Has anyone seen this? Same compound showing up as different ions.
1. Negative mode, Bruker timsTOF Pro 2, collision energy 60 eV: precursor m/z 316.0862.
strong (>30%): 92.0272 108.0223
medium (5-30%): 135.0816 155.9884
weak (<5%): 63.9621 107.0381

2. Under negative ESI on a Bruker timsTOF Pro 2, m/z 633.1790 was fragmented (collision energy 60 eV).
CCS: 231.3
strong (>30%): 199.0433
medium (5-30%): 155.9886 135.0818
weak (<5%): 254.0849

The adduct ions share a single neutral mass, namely 317.0935 from 316.0862 as [M-H]-, 317.0931 from 633.1790 as [2M-H]-.
FORMULA: C13H19NO6S
FRAGMENTS: from the [2M-H]- precursor, 199.0433 C9H11O3S-, 155.9886 C6H4O3S-, 135.0818 C9H11O-
NAME: (2S,3S)-3-hydroxy-2-[4-(propan-2-yloxy)benzenesulfonamido]butanoic acid
SMILES: CC(C)Oc1ccc(S(=O)(=O)NC(C(=O)O)C(C)O)cc1
